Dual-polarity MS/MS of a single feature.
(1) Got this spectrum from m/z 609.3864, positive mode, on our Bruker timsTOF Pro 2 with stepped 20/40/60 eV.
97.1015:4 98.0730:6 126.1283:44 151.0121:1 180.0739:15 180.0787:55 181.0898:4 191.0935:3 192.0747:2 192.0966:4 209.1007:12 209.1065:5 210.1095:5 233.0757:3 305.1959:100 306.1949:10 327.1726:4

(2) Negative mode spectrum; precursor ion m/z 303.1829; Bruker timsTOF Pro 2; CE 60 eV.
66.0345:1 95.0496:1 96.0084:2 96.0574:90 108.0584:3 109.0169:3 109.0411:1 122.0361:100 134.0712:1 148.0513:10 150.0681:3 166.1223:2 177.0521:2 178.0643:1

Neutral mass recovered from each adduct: 304.1896 from 609.3864 as [2M+H]+; 304.1902 from 303.1829 as [M-H]-.
1. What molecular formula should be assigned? C16H24N4O2
2. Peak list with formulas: from the [M-H]- precursor, 148.0513 C7H6N3O-, 122.0361 C5H4N3O-, 108.0584 C5H6N3-, 96.0574 C4H6N3-
3. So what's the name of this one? 1-cycloheptyl-N-(3-methyl-1H-pyrazol-5-yl)-5-oxopyrrolidine-3-carboxamide
4. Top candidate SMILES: Cc1cc(NC(=O)C2CC(=O)N(C3CCCCCC3)C2)[nH]n1
